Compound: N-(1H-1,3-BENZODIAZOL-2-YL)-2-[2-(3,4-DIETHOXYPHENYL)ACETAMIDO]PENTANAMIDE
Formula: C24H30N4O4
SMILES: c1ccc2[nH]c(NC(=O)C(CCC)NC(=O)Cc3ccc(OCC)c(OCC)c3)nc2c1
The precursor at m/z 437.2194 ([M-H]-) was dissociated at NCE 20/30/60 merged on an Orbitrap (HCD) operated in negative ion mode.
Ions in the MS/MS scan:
peaks = [(132.056,1.00),(231.124,0.81),(304.155,0.07),(437.219,0.22)]
